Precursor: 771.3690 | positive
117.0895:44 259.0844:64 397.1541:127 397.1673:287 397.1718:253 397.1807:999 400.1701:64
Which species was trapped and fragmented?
[2M+Na]+
Suggest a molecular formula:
C18H26N6OS
Any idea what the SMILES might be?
CN(Cc1nccc(N)n1)C1CCN(C(=O)c2csc(C(C)(C)C)n2)C1
Which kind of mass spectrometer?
Bruker timsTOF Pro 2
Collision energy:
60 eV
Collision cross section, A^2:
272.7
